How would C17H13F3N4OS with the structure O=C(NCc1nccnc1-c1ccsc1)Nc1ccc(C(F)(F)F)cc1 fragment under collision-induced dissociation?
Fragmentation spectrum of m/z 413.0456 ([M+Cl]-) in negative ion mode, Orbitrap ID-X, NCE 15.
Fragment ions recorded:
413.0451 51
377.0684 100 C17H12F3N4OS-
216.0237 90 C10H6N3OS-
190.0442 7
160.0380 66 C7H5F3N-
